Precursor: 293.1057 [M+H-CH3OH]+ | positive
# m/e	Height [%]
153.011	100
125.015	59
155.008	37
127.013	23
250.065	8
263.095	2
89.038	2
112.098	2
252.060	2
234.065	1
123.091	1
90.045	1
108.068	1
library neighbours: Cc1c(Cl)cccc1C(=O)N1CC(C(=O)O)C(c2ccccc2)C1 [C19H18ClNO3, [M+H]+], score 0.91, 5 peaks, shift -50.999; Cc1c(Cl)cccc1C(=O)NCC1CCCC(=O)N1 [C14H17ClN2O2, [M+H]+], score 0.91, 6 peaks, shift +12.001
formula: C16H21ClN2O3
fragments: 250.065 C13H13ClNO2+; 153.011 C8H6ClO+; 125.015 C7H6Cl+
rdbe: 7
smiles: CNC(=O)C1(COC)CCCN1C(=O)c1cc(C)cc(Cl)c1
instrument: Bruker timsTOF Pro 2
collision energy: 40 eV
ccs: 168.0
